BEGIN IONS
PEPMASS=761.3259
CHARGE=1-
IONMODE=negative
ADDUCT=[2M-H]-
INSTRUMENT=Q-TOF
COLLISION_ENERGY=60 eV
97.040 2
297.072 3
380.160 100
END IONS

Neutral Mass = 381.1664
Formula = C19H22F3N3O2
Smiles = Cn1nc(C(=O)NC(c2cccc(C(F)(F)F)c2)C2CCCCC2)cc1O
Name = N-{cyclohexyl[3-(trifluoromethyl)phenyl]methyl}-5-hydroxy-1-methyl-1H-pyrazole-3-carboxamide
